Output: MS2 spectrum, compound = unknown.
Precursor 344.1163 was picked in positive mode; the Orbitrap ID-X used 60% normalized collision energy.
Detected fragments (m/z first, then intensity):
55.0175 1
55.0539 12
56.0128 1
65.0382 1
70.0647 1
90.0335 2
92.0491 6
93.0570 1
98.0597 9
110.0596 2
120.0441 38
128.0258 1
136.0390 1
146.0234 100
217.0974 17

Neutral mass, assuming [M+H]+: 344.1163 - 1.0073 = 343.1090 Da.
Elemental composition C18H18ClN3O2 (+0.8 ppm, RDBE 11), picked from 32 formulas within 5 ppm.
Can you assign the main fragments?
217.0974 C12H13N2O2+, loss of C6H6ClN
146.0234 C8H4NO2+, loss of C10H15ClN2
120.0441 C7H6NO+, loss of C11H13ClN2O
98.0597 C5H8NO+, loss of C13H11ClN2O
92.0491 C6H6N+, loss of C12H13ClN2O2
55.0539 C4H7+, loss of C14H12ClN3O2
Hence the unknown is O=C(Nc1ccc(C(=O)N2CCCC2)cc1)Nc1cccc(Cl)c1, corresponding to C18H18ClN3O2.
